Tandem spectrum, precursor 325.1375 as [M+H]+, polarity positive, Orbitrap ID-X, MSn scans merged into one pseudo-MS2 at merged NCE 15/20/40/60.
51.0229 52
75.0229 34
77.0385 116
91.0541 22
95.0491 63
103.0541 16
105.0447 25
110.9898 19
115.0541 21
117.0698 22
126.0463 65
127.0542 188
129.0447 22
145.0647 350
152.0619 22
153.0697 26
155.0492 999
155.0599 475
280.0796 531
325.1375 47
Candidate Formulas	C19H20N2OS (+1.8 ppm), C10H20F4N2O5 (-1.9 ppm), C10H21ClN6O4 (-3.3 ppm); 23 CHNOPSFCl formulas within 5 ppm
Formula	C19H20N2OS
Smiles	CN(C)C(CNC(=O)c1cccc2ccccc12)c1cccs1
